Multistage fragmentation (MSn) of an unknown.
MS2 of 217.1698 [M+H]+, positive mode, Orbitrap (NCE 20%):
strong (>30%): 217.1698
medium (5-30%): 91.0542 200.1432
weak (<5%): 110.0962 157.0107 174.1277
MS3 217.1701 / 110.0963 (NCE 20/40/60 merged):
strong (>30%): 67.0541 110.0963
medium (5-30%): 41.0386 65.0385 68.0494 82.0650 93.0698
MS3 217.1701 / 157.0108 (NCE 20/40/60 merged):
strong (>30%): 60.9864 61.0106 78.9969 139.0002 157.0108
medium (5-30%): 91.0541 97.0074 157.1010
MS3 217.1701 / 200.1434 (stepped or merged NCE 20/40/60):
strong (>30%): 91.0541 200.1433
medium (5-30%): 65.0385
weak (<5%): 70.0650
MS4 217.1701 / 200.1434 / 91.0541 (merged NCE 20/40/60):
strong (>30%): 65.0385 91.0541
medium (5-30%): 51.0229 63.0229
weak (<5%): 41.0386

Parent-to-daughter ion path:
C14H21N2+, minus C7H9N gives C7H12N+
C14H21N2+, minus H3N gives C14H18N+, minus C7H11N gives C7H7+
Formula: C14H20N2
Smiles: NC1CC2CCC(C1)N2Cc1ccccc1
